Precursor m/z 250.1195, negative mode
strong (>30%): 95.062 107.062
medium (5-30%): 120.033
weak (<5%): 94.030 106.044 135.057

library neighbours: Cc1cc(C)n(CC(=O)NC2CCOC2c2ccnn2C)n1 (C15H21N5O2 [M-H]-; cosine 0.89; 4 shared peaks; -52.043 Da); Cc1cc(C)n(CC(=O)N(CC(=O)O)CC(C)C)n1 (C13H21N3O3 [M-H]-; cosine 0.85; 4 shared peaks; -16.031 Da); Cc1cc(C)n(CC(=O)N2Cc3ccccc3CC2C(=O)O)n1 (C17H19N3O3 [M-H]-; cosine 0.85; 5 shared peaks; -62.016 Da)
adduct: [M-H]-
formula: C12H17N3O3
precursor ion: C12H16N3O3-
rdbe: 6
smiles: Cc1cc(C)n(CC(=O)N(CC(=O)O)C2CC2)n1
instrument: Bruker timsTOF Pro 2
collision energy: 60 eV
ccs: 161.6
